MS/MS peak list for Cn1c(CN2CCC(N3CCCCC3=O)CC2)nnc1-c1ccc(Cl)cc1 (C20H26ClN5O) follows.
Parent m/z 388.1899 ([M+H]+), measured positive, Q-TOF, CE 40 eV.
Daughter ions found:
96.082	26	C6H10N+
98.098	2	C6H12N+
152.108	100	C9H14NO+
166.124	5	C10H16NO+
195.150	47	C11H19N2O+
CCS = 198.2
